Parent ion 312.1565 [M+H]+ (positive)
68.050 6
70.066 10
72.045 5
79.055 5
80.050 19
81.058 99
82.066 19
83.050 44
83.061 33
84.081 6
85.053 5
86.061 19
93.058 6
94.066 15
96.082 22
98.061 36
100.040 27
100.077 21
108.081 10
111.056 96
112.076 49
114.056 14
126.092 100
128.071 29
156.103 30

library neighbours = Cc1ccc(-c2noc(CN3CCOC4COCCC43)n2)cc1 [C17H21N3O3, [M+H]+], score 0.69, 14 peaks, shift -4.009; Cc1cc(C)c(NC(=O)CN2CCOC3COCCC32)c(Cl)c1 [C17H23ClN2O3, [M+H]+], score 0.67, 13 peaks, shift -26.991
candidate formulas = C17H20F3NO (-1.5 ppm), C20H19F2N (+2.1 ppm), C14H21N3O5 (+3.5 ppm), C14H22ClN5O (-6.6 ppm); 29 CHNOPSFCl formulas within 10 ppm
formula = C14H21N3O5
fragments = 126.092 C7H12NO+, 111.056 C5H7N2O+, 81.058 C5H7N+
smiles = CCc1noc(COCC(=O)N2CCOC3COCCC32)n1
name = rac-1-[(4aR,8aR)-octahydropyrano[3,4-b][1,4]oxazin-1-yl]-2-[(3-ethyl-1,2,4-oxadiazol-5-yl)methoxy]ethan-1-one
instrument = Bruker timsTOF Pro 2
collision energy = 60 eV
ccs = 173.4
